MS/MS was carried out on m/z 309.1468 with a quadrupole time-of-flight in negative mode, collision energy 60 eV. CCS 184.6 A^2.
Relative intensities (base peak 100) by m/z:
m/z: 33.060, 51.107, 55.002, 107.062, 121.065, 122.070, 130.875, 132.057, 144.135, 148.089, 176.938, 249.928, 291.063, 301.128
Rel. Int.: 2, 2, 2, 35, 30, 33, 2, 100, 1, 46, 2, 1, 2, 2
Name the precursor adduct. [M-H]-. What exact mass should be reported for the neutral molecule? 310.1542. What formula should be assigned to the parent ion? C16H17N6O-. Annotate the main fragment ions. 148.089 C8H10N3-, 132.057 C7H6N3-, 107.062 C6H7N2-. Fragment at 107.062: C6H7N2-. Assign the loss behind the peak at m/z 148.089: C8H7N3O. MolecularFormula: C16H18N6O. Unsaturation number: 11. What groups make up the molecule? amide, nitrile, pyridine, piperidine. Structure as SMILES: Cc1nc(C2CCCCN2C(=O)c2ccc(C#N)c(C)n2)n[nH]1.
